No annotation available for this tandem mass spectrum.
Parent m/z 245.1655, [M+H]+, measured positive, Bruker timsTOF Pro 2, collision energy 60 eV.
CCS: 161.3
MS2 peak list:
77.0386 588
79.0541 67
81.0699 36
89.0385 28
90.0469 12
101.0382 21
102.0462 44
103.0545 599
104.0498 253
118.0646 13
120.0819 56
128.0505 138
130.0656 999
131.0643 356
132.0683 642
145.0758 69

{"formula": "C15H20N2O", "smiles": "Cc1[nH]c2ccccc2c1NC(=O)CCC(C)C"}
